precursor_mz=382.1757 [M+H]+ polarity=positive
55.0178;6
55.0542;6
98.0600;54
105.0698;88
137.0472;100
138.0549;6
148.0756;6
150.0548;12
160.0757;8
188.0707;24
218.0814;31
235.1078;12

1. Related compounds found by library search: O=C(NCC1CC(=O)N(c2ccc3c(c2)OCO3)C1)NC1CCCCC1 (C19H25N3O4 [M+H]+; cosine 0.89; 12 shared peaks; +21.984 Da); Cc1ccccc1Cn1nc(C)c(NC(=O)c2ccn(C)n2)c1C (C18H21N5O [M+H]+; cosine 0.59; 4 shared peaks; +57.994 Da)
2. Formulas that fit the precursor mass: C21H23N3O4 (-1.1 ppm), C12H25FN7O4P (-1.4 ppm), C15H28ClF4NO3 (-2.5 ppm), C10H25F2N5O8 (+3.4 ppm), C11H24ClF4N7O (+4.5 ppm); 40 CHNOPSFCl formulas within 5 ppm
3. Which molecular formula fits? C21H23N3O4
4. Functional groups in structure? lactam, urea, benzene ring
5. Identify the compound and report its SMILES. O=C(NCCc1ccccc1)NCC1CC(=O)N(c2ccc3c(c2)OCO3)C1
6. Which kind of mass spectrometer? Orbitrap ID-X
7. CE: 60% (normalized)
